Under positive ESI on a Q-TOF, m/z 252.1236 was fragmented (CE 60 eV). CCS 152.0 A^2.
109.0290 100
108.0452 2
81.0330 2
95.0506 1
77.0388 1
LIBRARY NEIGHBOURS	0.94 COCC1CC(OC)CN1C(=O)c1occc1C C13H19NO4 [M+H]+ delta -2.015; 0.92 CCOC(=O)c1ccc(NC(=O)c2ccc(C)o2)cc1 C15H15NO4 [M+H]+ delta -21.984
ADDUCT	[M+H]+
FORMULA	C13H17NO4
FRAGMENTS	109.0290 C6H5O2+
SMILES	Cc1ccc(C(=O)N2CCOCC23CCOC3)o1
